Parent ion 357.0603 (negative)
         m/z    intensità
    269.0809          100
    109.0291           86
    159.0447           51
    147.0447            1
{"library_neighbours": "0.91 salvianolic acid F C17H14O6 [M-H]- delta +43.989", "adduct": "[M-H]-", "formula": "C18H14O8", "fragments": "269.0809 C16H13O4-, 159.0447 C10H7O2-, 109.0291 C6H5O2-", "class": "Phenylpropanoids and polyketides > Stilbenes", "smiles": "O=C(O)C=Cc1ccc(O)c(O)c1C(=Cc1ccc(O)c(O)c1)C(=O)O", "instrument": "Orbitrap ID-X", "collision_energy": "20% (normalized)"}
